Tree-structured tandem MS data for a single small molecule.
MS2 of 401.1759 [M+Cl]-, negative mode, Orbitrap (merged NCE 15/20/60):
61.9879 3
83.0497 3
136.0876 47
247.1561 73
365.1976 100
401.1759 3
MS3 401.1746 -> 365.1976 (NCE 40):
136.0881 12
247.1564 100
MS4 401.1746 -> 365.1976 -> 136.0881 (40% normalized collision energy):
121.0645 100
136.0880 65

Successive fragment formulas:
C21H26ClN4O2- -(ClH)-> C21H25N4O2- -(C14H15NO2)-> C7H10N3-
Question: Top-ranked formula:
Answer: C21H26N4O2
Question: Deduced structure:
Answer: Cn1nc2c(c1NC(=O)C1CCCN(C(=O)Cc3ccccc3)C1)CCC2
